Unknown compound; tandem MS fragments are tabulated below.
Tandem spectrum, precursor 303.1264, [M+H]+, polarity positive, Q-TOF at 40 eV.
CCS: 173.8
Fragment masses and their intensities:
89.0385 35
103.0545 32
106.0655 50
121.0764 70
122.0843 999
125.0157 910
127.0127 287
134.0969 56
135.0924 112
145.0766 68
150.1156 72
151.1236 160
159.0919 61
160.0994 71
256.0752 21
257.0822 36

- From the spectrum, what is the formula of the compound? C17H19ClN2O
- Top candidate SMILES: CCNc1cc(C)ccc1NC(=O)Cc1ccc(Cl)cc1
- Assigned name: 2-(4-chlorophenyl)-N-[2-(ethylamino)-4-methylphenyl]acetamide
